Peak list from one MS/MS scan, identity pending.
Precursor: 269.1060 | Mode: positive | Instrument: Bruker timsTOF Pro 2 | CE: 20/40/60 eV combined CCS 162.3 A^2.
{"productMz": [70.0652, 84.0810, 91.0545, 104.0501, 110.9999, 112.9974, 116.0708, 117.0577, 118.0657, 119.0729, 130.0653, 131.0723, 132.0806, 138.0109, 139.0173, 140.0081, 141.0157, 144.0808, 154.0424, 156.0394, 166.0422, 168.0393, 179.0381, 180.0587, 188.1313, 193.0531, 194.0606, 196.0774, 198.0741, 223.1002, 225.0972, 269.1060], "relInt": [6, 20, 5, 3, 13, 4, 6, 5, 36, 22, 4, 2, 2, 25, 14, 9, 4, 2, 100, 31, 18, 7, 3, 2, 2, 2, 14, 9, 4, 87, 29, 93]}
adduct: [M+H]+
fragments: 223.1002 C12H16ClN2+, 166.0422 C9H9ClN+, 154.0424 C8H9ClN+, 138.0109 C7H5ClN+, 119.0729 C8H9N+, 118.0657 C8H8N+, 110.9999 C6H4Cl+, 84.0810 C5H10N+
neutral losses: CH2O2 (formic acid (or H2O + CO)) to 223.1002
formula: C13H17ClN2O2
name: 2-[4-(4-chlorophenyl)piperazin-1-yl]propanoic acid
smiles: CC(C(=O)O)N1CCN(c2ccc(Cl)cc2)CC1
